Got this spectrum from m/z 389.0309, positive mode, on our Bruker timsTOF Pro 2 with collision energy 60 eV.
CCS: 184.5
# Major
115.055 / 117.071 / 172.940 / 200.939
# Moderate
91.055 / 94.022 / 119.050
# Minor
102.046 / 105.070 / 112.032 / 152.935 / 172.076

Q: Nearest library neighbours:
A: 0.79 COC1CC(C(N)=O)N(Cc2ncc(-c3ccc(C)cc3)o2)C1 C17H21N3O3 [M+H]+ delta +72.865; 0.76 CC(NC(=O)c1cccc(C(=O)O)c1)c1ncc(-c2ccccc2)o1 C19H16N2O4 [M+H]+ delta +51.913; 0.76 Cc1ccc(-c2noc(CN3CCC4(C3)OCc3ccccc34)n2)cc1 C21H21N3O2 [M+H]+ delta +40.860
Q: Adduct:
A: [M+H]+
Q: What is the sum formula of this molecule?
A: C18H14BrFN2O2
Q: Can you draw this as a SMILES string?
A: Cc1ccc(-c2cnc(CNC(=O)c3cc(F)ccc3Br)o2)cc1
Q: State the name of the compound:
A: 2-bromo-5-fluoro-N-{[5-(4-methylphenyl)-1,3-oxazol-2-yl]methyl}benzamide
